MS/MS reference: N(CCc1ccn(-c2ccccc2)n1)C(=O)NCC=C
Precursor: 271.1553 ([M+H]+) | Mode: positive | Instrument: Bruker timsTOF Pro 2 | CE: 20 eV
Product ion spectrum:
strong (>30%): 171.093 188.119 214.098
